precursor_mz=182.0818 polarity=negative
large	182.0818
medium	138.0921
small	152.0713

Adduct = [M-H]-
Formula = C9H13NO3
Rdbe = 4
Smiles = O=C(O)C1CC(=O)N(CC2CC2)C1
Instrument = Orbitrap ID-X
Collision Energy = NCE 20/30/60 merged
